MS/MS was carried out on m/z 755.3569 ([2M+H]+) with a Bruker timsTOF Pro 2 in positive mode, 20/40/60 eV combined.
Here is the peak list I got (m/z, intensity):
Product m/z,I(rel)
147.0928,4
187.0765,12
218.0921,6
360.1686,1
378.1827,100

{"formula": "C22H23N3O3", "precursor_ion": "C44H47N6O6+", "fragments": "378.1827 C22H24N3O3+, 218.0921 C11H12N3O2+, 187.0765 C12H11O2+, 147.0928 C9H11N2+", "rdbe": "13", "smiles": "Cc1ccc(C)c2c(C)c(C(=O)NC3CCCN(c4cccnc4)C3=O)oc12"}
